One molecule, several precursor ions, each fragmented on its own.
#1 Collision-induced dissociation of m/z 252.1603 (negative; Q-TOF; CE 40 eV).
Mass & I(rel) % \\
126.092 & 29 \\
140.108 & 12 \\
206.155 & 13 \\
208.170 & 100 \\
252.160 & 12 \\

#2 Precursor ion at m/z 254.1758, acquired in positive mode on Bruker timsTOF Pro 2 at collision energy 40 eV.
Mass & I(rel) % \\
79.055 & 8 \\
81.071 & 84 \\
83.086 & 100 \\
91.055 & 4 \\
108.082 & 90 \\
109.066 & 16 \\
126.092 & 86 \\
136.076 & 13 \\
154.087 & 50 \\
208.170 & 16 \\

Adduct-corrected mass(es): 253.1676 from 252.1603 as [M-H]-, 253.1685 from 254.1758 as [M+H]+.
{"formula": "C14H23NO3", "fragments": "from the [M-H]- precursor, 208.170 C13H22NO-; 206.155 C13H20NO-; 140.108 C8H14NO-; 126.092 C7H12NO-", "smiles": "O=C(O)C1CCCC(C(=O)NC2CCCCC2)C1", "name": "3-(cyclohexylcarbamoyl)cyclohexane-1-carboxylic acid"}
